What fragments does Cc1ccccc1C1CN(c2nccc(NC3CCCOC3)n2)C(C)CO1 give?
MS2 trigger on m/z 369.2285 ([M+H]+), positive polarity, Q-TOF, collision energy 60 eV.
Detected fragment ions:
strong (>30%): 227.130 210.104 151.099 111.068
medium (5-30%): 311.188 309.172 225.115 219.126 211.101 198.104 159.093 142.066 135.067 134.098 123.067 117.071 115.055 110.060 94.041 91.055
